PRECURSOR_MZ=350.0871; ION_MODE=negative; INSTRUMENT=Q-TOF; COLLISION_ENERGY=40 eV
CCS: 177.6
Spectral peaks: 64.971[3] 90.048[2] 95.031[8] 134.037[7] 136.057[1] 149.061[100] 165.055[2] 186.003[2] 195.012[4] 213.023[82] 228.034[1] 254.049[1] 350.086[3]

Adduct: [M-H]-
Formula: C17H18FNO4S
Groups: ester; methoxy; sulfonamide; benzene ring; aryl fluoride
Smiles: COC(=O)c1ccc(C)c(S(=O)(=O)NC(C)c2cccc(F)c2)c1
